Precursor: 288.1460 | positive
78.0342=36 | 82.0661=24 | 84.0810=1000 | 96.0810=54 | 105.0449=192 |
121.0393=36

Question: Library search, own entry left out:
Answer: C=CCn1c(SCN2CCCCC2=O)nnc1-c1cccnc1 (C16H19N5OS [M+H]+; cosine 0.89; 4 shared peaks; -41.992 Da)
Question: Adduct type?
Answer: [M+H]+
Question: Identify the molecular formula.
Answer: C14H17N5O2
Question: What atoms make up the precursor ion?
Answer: C14H18N5O2+
Question: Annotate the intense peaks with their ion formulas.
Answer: 121.0393 C6H5N2O+; 96.0810 C6H10N+; 84.0810 C5H10N+
Question: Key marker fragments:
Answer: 84.0810 = tetrahydropyridinium (piperidine type)
Question: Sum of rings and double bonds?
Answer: 9
Question: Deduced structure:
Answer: NC(=O)C1CCCCN1Cc1nc(-c2cccnc2)no1
Question: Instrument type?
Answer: Bruker timsTOF Pro 2
Question: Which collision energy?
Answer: 60 eV
Question: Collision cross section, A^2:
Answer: 170.0
